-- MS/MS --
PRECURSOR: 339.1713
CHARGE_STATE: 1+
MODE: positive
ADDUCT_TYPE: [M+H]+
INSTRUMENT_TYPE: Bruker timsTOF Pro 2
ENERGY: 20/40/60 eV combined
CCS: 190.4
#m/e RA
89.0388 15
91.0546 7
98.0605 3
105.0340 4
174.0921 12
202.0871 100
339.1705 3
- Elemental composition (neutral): C20H22N2O3
- Assign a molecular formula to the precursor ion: C20H23N2O3+
- Identify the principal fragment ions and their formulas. 202.0871 C12H12NO2+, 174.0921 C11H12NO+, 105.0340 C7H5O+, 91.0546 C7H7+, 89.0388 C7H5+
- Structure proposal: C1CCN(Cc2ccc(C(=O)Nc3cc(C)ccc3OC)cc2)C1=O
